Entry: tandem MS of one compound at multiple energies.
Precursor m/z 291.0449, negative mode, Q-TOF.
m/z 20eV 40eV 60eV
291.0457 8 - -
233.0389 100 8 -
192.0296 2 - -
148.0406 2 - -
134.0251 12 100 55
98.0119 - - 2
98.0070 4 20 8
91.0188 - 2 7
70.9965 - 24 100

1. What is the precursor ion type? [M-H]-
2. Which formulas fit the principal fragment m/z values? 233.0389 C11H9N2O2S-, 134.0251 C7H4NO2-, 98.0070 C4H4NS-
3. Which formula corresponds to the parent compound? C13H12N2O4S
4. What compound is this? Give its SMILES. c1(C)ncsc1C(=O)Nc1cccc(OCC(=O)O)c1
